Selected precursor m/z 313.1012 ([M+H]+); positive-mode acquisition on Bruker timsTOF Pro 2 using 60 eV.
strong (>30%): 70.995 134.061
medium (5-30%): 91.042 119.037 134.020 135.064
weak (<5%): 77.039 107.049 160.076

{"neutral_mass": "312.0932", "diagnostic_ions": "77.039 = phenyl", "formula": "C17H16N2O2S", "rdbe": "11", "groups": "methoxy; benzene ring; pyridine; thiazole", "smiles": "s1cc(COc2ccc(C)cn2)nc1-c1ccc(OC)cc1"}
